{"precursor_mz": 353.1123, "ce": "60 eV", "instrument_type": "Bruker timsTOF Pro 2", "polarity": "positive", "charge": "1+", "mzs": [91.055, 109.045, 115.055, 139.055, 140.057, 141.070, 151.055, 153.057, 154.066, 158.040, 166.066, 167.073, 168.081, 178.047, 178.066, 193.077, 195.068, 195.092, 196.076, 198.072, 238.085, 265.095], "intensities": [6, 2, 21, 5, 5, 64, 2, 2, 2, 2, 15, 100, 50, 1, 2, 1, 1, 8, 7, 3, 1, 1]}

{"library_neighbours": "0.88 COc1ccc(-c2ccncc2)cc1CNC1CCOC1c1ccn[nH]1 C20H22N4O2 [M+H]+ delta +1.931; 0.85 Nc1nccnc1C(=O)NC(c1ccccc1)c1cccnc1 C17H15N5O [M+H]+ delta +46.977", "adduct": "[M+H]+", "neutral_mass": "352.1035", "formula": "C17H15F3N2O3", "groups": "ester; amide; methoxy; benzene ring; pyridine; trifluoromethyl", "smiles": "COC(=O)c1cc(C(=O)NC(Cc2ccccc2)C(F)(F)F)ccn1"}
